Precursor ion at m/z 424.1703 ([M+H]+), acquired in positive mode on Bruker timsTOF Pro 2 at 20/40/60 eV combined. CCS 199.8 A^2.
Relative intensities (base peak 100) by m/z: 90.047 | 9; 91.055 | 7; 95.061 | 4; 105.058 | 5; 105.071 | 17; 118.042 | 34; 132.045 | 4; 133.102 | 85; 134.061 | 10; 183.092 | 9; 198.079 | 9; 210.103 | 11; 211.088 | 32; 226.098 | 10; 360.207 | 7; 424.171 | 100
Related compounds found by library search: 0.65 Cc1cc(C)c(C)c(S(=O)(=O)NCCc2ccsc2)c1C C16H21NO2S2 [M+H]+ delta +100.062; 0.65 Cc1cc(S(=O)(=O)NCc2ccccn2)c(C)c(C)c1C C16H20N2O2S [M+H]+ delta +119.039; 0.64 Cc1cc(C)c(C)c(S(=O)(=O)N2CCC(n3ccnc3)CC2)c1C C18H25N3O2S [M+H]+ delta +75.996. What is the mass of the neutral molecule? 423.1617. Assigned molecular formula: C23H25N3O3S. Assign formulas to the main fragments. 211.088 C13H11N2O+, 210.103 C13H12N3+, 133.102 C10H13+. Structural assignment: Cc1cc(C)c(C)c(S(=O)(=O)NCc2ccc(C(=O)Nc3cccnc3)cc2)c1C.
